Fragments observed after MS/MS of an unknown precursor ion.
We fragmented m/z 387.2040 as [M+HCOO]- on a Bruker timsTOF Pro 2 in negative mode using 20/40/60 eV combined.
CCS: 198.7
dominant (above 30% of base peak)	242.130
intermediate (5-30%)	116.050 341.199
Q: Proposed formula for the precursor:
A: C20H27N4O4-
Q: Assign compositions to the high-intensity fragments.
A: 341.199 C19H25N4O2-; 242.130 C14H16N3O-; 116.050 C8H6N-
Q: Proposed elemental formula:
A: C19H26N4O2
Q: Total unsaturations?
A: 9
Q: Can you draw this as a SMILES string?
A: CC(C)(C)NC(=O)N1CCC(NC(=O)c2cccc(CC#N)c2)CC1
